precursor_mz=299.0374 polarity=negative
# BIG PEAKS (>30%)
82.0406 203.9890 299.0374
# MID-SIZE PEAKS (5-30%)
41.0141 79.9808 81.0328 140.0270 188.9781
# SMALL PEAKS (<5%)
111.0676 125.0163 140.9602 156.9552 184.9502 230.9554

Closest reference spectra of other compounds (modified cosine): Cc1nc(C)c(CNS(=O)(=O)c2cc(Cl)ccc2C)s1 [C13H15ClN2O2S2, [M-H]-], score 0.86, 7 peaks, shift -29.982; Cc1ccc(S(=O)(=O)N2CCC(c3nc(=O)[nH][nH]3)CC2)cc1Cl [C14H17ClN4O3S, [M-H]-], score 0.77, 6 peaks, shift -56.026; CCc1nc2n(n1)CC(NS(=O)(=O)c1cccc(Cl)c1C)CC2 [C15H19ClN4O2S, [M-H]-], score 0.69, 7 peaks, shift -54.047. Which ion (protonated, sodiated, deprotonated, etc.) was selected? [M-H]-. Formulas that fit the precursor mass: C17H5FN4O (-0.2 ppm), C11H13ClN4O2S (-0.3 ppm), C17H13FS2 (+1.4 ppm); 36 CHNOPSFCl formulas within 5 ppm. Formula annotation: C11H13ClN4O2S. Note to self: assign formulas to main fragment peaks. 203.9890 C7H7ClNO2S-, 188.9781 C7H6ClO2S-, 82.0406 C3H4N3-, 81.0328 C3H3N3-, 79.9808 H2NO2S-. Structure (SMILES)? Cc1ccc(Cl)cc1S(=O)(=O)NCCc1ncn[nH]1. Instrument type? Orbitrap ID-X. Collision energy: merged NCE 20/45/60.
